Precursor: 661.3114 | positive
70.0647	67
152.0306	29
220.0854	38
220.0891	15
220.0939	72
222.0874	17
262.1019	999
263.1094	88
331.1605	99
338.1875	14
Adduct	[2M+H]+
Neutral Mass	330.1514
Formula	C17H22N4OS
Fragments	262.1019 C13H16N3OS+; 70.0647 C4H8N+
Diagnostic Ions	70.0647 = pyrrolinium (proline/pyrrolidine immonium)
Smiles	O=C(CC1CCCN1)Nc1ccc2nc(N3CCCC3)sc2c1
Name	N-[2-(pyrrolidin-1-yl)-1,3-benzothiazol-6-yl]-2-(pyrrolidin-2-yl)acetamide
Instrument	Bruker timsTOF Pro 2
Collision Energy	60 eV
Ccs	266.8
